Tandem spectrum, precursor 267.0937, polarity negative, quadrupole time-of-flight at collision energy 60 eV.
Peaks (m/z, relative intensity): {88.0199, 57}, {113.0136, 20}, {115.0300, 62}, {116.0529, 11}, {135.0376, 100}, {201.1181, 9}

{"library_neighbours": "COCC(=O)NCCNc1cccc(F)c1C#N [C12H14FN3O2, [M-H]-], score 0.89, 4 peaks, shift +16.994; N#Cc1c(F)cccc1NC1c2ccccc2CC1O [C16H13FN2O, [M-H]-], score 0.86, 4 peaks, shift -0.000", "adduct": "[M-H]-", "formula": "C16H13FN2O", "fragments": "135.0376 C7H4FN2-, 115.0300 C7H3N2-, 113.0136 C7HN2-", "smiles": "N#Cc1cc(F)ccc1NC1c2ccccc2CC1O"}
